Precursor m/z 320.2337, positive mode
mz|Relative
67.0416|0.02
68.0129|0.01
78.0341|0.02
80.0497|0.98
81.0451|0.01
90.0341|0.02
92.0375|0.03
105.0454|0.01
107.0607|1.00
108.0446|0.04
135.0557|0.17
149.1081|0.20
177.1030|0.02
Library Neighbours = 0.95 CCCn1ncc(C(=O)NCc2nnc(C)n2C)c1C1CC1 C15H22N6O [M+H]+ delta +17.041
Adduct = [M+H]+
Formula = C18H29N3O2
Rdbe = 6
Smiles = C1(CNC(=O)c2cnn(CCC)c2C2CC2)CCCC(C)(C)O1
Instrument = Bruker timsTOF Pro 2
Collision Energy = 60 eV
Ccs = 181.3
